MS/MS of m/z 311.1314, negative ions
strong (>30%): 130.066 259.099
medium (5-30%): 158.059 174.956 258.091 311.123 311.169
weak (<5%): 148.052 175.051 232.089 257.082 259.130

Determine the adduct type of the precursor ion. [M-H]-. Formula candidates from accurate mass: C17H17FN4O (+0.1 ppm), C10H25N4O3PS (+0.6 ppm), C14H26F2OS2 (-2.0 ppm), C20H16N4 (+3.8 ppm); 17 CHNOPSFCl formulas within 5 ppm. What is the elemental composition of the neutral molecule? C17H17FN4O. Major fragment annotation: 259.099 C16H11N4-, 258.091 C16H10N4-, 130.066 C9H8N-. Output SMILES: COC(C)(CNc1ncnc2ncccc12)c1ccccc1F. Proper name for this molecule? N-[2-(2-Fluorophenyl)-2-methoxypropyl]pyrido[2,3-d]pyrimidin-4-amine. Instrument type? Orbitrap ID-X. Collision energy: NCE 30.
